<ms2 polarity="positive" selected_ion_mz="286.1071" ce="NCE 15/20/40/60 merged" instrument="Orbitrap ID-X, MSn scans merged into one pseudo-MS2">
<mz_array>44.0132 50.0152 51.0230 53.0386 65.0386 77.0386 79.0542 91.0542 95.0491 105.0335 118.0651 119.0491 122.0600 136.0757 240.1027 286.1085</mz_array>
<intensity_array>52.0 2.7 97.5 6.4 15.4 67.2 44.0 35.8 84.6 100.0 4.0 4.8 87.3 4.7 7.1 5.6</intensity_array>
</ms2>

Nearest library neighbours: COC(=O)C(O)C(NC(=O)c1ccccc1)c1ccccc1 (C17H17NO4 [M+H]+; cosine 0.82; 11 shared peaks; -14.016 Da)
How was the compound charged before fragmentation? [M+H]+
Candidate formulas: C16H15NO4 (-1.0 ppm), C8H19N3O6S (+1.3 ppm), C9H12FN7O3 (+4.4 ppm), C10H21Cl2N3O2 (-4.4 ppm); 16 CHNOPSFCl formulas within 5 ppm
Molecular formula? C16H15NO4
Write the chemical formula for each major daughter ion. 240.1027 C15H14NO2+, 122.0600 C7H8NO+, 119.0491 C8H7O+, 105.0335 C7H5O+, 91.0542 C7H7+, 79.0542 C6H7+, 77.0386 C6H5+, 44.0132 CH2NO+
Is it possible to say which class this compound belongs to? Benzoic acids and derivatives
Compound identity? N-Benzoyl-(2R,3S)-3-phenylisoserine
Predicted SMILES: O=C(NC(c1ccccc1)C(O)C(=O)O)c1ccccc1
